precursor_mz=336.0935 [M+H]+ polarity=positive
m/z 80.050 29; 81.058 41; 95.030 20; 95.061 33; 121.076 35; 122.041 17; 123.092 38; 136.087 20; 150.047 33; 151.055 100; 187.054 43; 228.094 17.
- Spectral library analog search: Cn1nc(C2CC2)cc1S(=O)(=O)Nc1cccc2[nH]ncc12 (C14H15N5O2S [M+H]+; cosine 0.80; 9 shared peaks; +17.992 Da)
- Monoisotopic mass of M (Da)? 335.0852
- Suggest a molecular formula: C14H14FN5O2S
- Propose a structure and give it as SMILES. Cn1nc(C2CC2)cc1S(=O)(=O)Nc1n[nH]c2cccc(F)c12
- MS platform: Bruker timsTOF Pro 2
- Energy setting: 40 eV
- Collision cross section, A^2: 176.2
